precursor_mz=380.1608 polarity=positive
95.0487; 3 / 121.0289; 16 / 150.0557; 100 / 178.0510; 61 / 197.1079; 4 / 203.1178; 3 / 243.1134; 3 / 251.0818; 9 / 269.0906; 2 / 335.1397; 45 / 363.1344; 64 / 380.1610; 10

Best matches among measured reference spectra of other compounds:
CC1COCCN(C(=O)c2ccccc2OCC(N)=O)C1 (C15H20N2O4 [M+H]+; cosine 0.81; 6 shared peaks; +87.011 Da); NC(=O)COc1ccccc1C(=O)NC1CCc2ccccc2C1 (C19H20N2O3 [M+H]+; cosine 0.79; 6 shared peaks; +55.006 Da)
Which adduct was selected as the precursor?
[M+H]+
Formula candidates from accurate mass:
C21H21N3O4 (+0.8 ppm), C19H20F3N3O2 (+7.3 ppm), C9H27ClFN9S2 (+8.4 ppm); 92 CHNOPSFCl formulas within 10 ppm
Suggest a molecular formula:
C21H21N3O4
SMILES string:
NC(=O)c1ccccc1OCC(=O)N1c2ccccc2NC(=O)C12CCCC2
Which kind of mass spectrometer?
Bruker timsTOF Pro 2
Collision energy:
20 eV
CCS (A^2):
188.2
